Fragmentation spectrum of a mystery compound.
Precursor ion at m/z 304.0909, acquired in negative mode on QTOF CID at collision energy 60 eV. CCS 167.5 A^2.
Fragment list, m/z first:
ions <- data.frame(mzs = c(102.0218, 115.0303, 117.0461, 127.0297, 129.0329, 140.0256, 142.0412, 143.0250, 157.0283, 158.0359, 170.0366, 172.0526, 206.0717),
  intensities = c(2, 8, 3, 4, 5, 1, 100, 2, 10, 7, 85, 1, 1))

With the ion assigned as [M-H]-, the free molecule has mass 304.0909 + 1.0073 = 305.0982.
A 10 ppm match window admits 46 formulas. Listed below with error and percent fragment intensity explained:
C10H11N9O3 -1.0 ppm, 100%
C15H13F2N3O2 +1.9 ppm, 100%
C18H12FN3O +5.7 ppm, 100%
C8H10F3N9O +7.0 ppm, 100%
Explained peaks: C15H13F2N3O2 ties C10H11N9O3. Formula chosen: C15H13F2N3O2 (+1.9 ppm, RDBE 10).
Given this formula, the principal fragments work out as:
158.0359 C8H4N3O-, loss of C7H8F2O
142.0412 C8H4N3-, loss of C7H8F2O2
127.0297 C8H3N2-, loss of C7H9F2NO2
117.0461 C7H5N2-, loss of C8H7F2NO2
115.0303 C7H3N2-, loss of C8H9F2NO2
Annotation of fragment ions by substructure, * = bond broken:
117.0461 *Nc1ccc(C#N)cc1*
115.0303 *Nc1ccc(C#N)cc1*
All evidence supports C15H13F2N3O2 with the connectivity N#Cc1ccc2c(c1)N(C(=O)CC1CC(F)(F)C1)CC(=O)N2.
